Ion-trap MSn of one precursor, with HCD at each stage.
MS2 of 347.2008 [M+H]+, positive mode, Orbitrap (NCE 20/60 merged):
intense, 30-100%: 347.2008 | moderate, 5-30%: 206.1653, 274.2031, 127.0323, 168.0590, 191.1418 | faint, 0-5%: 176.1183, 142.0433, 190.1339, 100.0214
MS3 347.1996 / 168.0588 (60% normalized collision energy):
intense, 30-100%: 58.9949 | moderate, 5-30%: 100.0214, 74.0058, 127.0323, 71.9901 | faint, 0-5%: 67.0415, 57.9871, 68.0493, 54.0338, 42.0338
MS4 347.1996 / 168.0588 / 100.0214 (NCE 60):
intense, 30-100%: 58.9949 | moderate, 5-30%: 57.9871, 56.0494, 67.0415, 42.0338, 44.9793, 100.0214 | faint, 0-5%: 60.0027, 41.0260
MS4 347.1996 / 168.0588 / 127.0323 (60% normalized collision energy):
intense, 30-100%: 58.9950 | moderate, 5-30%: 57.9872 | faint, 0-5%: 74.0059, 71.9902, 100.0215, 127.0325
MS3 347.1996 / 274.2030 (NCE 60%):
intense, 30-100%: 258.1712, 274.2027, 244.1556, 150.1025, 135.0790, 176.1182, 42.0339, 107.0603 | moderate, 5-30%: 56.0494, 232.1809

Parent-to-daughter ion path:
C17H27N6S+, minus C10H17N3 gives C7H10N3S+, minus C2H3N gives C5H7N2S+
Q: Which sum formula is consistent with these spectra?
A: C17H26N6S
Q: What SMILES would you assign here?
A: Cc1nsc(N2CCN(c3nc(C(C)(C)C)nc(C)c3C)CC2)n1
Q: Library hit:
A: 2-tert-butyl-4,5-dimethyl-6-[4-(3-methyl-1,2,4-thiadiazol-5-yl)piperazin-1-yl]pyrimidine
